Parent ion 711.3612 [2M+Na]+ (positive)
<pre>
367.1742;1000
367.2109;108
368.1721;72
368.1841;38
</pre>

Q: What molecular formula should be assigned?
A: C18H24N4O3
Q: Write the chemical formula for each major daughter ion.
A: 367.1742 C18H24N4NaO3+
Q: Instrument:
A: Bruker timsTOF Pro 2
Q: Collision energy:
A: 60 eV
Q: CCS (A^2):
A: 257.3
